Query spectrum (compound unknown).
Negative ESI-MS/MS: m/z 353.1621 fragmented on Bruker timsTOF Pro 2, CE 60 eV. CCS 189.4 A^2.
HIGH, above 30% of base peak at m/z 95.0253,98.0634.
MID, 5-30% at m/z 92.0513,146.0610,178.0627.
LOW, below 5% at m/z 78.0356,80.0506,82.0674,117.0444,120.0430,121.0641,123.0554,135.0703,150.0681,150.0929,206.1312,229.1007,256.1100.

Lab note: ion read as [M-H]-, so M = 353.1621 + 1.0073 = 354.1694 Da.
Within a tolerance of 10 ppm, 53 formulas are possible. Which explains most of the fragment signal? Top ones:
C19H22N4O3 +0.5 ppm, 78%
C12H22N10OS -1.4 ppm, 78%
C16H23FN4O4 -2.7 ppm, 78%
Equal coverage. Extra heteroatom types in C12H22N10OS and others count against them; C19H22N4O3 stands (+0.5 ppm, RDBE 11).
Going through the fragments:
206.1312 C11H16N3O-, loss of C8H5NO2
178.0627 C8H8N3O2-, loss of C11H13NO
146.0610 C9H8NO-, loss of C10H13N3O2
123.0554 C6H7N2O-, loss of C13H14N2O2
117.0444 C7H5N2-, loss of C12H16N2O3
95.0253 C4H3N2O-, loss of C15H18N2O2
92.0513 C6H6N-, loss of C13H15N3O3
Give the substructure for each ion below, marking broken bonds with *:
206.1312 *N1CCCCC1c1nnc(C2CCC2)o1
178.0627 *C(=O)N1CCCCC1c1nnc(*)o1
123.0554 *c1nnc(C2CCC2)o1
92.0513 *Nc1ccccc1
Best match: O=C(Nc1ccccc1)C(=O)N1CCCCC1c1nnc(C2CCC2)o1 [C19H22N4O3]
